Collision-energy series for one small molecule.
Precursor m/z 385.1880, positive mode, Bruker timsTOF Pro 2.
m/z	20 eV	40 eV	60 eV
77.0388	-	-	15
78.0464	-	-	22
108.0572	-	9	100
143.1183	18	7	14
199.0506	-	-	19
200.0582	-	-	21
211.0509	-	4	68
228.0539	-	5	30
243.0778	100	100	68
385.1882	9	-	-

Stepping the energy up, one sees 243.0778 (C13H11N2O3+) lose its lead to 108.0572 (C5H6N3+).
Q: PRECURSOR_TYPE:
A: [M+H]+
Q: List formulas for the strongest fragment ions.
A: 243.0778 C13H11N2O3+; 211.0509 C12H7N2O2+; 200.0582 C11H8N2O2+; 199.0506 C11H7N2O2+; 143.1183 C7H15N2O+; 108.0572 C5H6N3+; 78.0464 C6H6+; 77.0388 C6H5+
Q: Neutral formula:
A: C20H24N4O4
Q: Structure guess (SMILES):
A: COc1ccc(Oc2ccc(NC(=O)N3CCN4CCOCC4C3)cn2)cc1
